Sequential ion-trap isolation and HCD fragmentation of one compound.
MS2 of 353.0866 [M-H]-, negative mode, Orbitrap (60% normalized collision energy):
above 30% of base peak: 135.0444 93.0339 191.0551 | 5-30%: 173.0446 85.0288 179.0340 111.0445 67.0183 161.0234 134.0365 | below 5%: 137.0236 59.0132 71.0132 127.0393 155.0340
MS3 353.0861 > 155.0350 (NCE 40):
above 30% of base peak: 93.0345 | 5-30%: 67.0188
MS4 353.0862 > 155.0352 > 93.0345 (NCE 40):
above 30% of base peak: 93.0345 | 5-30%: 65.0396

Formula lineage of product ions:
C16H17O9- -(C9H10O5)-> C7H7O4- -(CH2O3)-> C6H5O-
Question: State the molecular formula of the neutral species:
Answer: C16H18O9
Question: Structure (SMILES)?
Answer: O=C(C=Cc1ccc(O)c(O)c1)OC1C(O)CC(O)(C(=O)O)CC1O
Question: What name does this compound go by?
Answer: Cryptochlorogenic acid
